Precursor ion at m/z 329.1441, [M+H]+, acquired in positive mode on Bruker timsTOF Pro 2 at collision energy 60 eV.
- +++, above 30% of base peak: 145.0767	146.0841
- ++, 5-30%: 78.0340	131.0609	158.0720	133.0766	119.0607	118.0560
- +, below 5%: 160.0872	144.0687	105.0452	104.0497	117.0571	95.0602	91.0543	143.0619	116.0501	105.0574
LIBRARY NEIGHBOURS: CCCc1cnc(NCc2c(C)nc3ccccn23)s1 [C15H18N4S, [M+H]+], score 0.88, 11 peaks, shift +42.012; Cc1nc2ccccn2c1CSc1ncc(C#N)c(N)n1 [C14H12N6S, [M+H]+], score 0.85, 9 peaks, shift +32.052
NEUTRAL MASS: 328.1358
CANDIDATE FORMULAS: C12H24O10 (-0.4 ppm), C17H20N4OS (+3.2 ppm), C11H25ClN4O3S (+9.9 ppm); 48 CHNOPSFCl formulas within 10 ppm
FORMULA: C17H20N4OS
SMILES: Cc1nc2ccccn2c1CSc1nnc(C2CCCCC2)o1
